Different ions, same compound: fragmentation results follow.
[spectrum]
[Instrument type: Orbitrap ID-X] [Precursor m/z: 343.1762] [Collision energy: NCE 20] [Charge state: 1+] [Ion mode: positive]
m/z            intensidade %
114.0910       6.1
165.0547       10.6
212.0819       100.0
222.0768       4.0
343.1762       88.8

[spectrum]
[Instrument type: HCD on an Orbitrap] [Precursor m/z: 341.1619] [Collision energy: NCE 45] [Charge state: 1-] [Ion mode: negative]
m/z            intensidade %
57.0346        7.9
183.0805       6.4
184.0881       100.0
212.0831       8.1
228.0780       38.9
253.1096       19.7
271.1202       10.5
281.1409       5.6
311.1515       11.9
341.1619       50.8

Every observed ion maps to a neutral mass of 342.1689 from 343.1762 as [M+H]+; 342.1692 from 341.1619 as [M-H]-.
Q: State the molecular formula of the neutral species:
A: C18H22N4O3
Q: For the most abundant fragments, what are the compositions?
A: from the [M+H]+ precursor, 212.0819 C12H10N3O+, 114.0910 C6H12NO+
Q: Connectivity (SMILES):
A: C(=O)(c1ccc(-c2n[nH]c(C3CC3)n2)cc1)N1CCOCC1CCO
